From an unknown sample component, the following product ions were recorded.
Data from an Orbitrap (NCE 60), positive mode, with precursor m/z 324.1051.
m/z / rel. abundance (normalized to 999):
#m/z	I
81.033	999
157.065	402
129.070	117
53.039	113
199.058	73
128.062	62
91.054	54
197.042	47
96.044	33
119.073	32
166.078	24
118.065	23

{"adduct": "[M+H]+", "formula": "C19H17NO2S", "groups": "amide; thioether; benzene ring; furan", "smiles": "O=C(NCc1ccco1)C(Sc1ccccc1)c1ccccc1"}
